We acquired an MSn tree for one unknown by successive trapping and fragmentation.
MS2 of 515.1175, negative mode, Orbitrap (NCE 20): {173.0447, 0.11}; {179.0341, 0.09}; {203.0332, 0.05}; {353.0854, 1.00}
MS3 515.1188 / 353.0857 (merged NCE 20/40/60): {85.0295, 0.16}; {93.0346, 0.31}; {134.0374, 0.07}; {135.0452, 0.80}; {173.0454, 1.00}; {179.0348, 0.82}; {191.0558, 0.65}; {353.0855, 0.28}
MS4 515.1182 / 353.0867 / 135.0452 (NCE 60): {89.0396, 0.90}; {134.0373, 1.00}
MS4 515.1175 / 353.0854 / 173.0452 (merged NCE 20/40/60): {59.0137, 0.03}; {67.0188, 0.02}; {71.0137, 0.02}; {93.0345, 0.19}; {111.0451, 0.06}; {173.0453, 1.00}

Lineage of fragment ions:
C25H23O12-, minus C9H6O3 gives C16H17O9-, minus C8H10O7 gives C8H7O2-
C25H23O12-, minus C9H6O3 gives C16H17O9-, minus C9H8O4 gives C7H9O5-
What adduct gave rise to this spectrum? [M-H]-. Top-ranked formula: C25H24O12. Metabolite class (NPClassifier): Shikimates and Phenylpropanoids > Phenylpropanoids (C6-C3) > Cinnamic acids and derivatives. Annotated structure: O=C(C=Cc1ccc(O)c(O)c1)OC1CC(O)(C(=O)O)CC(O)C1OC(=O)C=Cc1ccc(O)c(O)c1. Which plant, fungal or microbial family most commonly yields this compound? Asteraceae.
